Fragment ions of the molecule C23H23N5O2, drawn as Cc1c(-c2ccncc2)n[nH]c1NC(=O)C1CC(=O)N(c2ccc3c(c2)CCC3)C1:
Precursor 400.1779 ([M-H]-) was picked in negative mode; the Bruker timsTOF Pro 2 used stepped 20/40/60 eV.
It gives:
132.0816 2 C9H10N-
173.0835 67 C9H9N4-
183.0674 5 C10H7N4-
185.0829 3 C10H9N4-
186.0916 2 C12H12NO-
195.0669 4 C11H7N4-
199.0629 18 C10H7N4O-
209.0824 2 C12H9N4-
211.0992 11 C12H11N4-
226.0879 9 C14H12NO2-
227.0933 8 C12H11N4O-
241.1094 3 C13H13N4O-
255.0895 74 C13H11N4O2-
267.0900 8 C14H11N4O2-
400.1780 100 C23H22N5O2-
